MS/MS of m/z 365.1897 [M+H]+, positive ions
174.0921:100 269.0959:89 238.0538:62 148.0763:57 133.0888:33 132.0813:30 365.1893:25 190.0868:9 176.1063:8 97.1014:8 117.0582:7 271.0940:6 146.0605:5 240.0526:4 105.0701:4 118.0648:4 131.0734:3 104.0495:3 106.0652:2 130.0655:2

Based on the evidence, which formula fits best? C19H28N2O3S. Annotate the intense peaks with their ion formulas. 269.0959 C12H17N2O3S+; 238.0538 C11H12NO3S+; 174.0921 C11H12NO+; 148.0763 C9H10NO+; 133.0888 C9H11N+. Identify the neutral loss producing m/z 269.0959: C7H12. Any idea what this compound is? 1-acetyl-N-methyl-N-(4-methylcyclohexyl)-1,2,3,4-tetrahydroquinoline-6-sulfonamide. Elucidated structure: CC(=O)N1CCCc2cc(S(=O)(=O)N(C)C3CCC(C)CC3)ccc21. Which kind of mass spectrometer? Bruker timsTOF Pro 2. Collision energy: 20/40/60 eV combined. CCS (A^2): 187.6.
